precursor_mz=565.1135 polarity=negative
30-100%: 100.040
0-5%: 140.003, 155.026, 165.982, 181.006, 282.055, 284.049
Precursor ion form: [2M-H]-. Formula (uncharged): C13H14ClNO4. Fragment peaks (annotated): 100.040 C4H6NO2-. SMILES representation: COc1ccc(Cl)cc1CC(=O)NC1(C(=O)O)CC1. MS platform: Bruker timsTOF Pro 2. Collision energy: 60 eV. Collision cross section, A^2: 224.8.
